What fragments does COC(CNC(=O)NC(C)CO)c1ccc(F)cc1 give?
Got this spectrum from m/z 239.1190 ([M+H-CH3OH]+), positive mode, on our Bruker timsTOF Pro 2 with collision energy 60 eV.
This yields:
# big peaks [above 30% of base peak]
75.023 [C6H3+], 91.054 [C7H7+], 101.039 [C8H5+], 109.045 [C7H6F+]
# mid-size peaks [5-30%]
95.029 [C6H4F+], 117.058 [C8H7N+], 118.065 [C8H8N+], 121.045 [C8H6F+]
CCS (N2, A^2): 153.5
